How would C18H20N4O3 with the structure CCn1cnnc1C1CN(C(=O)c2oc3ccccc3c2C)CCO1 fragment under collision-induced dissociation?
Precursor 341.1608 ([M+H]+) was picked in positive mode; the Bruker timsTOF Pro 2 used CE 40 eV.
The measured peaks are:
    m/z (Th)       height   assignment
--------------------------------------
      98.071            2      C4H8N3+
     103.054            6        C8H7+
     140.082            3    C6H10N3O+
     158.060            2     C10H8NO+
     159.045          100     C10H7O2+
     181.072           15    C7H9N4O2+
     202.086            2   C12H12NO2+
     209.103            6   C9H13N4O2+
     244.097            7   C14H14NO3+
CCS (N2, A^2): 179.3
